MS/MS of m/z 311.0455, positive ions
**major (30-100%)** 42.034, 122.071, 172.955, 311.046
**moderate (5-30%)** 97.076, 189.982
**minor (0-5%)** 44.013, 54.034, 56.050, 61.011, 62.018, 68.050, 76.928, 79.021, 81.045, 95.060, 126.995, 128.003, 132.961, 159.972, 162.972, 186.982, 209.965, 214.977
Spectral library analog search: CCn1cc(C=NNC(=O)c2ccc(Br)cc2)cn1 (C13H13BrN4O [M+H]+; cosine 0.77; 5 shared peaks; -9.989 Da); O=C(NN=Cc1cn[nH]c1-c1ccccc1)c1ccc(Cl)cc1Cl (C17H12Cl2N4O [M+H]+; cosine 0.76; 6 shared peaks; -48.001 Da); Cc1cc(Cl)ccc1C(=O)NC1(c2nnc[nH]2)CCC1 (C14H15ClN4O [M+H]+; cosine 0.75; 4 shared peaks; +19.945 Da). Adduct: [M+H]+. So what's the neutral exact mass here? 310.0388. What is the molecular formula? C13H12Cl2N4O. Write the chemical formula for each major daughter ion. 172.955 C7H3Cl2O+, 122.071 C6H8N3+, 97.076 C5H9N2+. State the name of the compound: 2,5-dichloro-N'-[(1,3-dimethyl-1H-pyrazol-4-yl)methylene]benzohydrazide. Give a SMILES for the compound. Cc1nn(C)cc1C=NNC(=O)c1cc(Cl)ccc1Cl. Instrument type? Orbitrap ID-X. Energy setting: merged NCE 20/30/60.
